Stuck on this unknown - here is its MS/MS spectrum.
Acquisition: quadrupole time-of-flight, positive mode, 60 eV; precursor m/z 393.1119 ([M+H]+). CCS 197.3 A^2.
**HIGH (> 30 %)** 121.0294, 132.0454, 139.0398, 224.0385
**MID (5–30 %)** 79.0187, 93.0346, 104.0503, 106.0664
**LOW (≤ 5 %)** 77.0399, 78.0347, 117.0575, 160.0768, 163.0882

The [M+H]+ assignment implies a neutral mass of 393.1119 - 1.0073 = 392.1046 Da.
My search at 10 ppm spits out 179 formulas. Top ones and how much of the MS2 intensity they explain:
C14H17ClN10S -0.2 ppm, 100%
C16H14F2N6O4 +0.4 ppm, 100%
C11H20N8O4S2 -0.7 ppm, 100%
C18H20N2O6S +1.1 ppm, 100%
Fragment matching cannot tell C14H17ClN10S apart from C18H20N2O6S; the correct formula is C18H20N2O6S (+1.1 ppm, RDBE 10).
The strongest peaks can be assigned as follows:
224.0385 C10H10NO3S+, loss of C8H11NO3
163.0882 C9H11N2O+, loss of C9H10O5S
139.0398 C7H7O3+, loss of C11H14N2O3S
132.0454 C8H6NO+, loss of C10H15NO5S
121.0294 C7H5O2+, loss of C11H16N2O4S
106.0664 C7H8N+, loss of C11H13NO6S
104.0503 C7H6N+, loss of C11H15NO6S
93.0346 C6H5O+, loss of C12H16N2O5S
79.0187 C5H3O+, loss of C13H18N2O5S
Fragment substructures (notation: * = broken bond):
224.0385 *C(=O)c1ccc(N2CCCS2(=O)=O)cc1
139.0398 *Cc1cc(C(=O)O)c(C)o1
132.0454 *c1ccc(C(=O)N(*)C)cc1
121.0294 *Cc1cc(C(*)=O)c(C)o1
Hence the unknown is Cc1oc(CN(C)C(=O)c2ccc(N3CCCS3(=O)=O)cc2)cc1C(=O)O, corresponding to C18H20N2O6S.
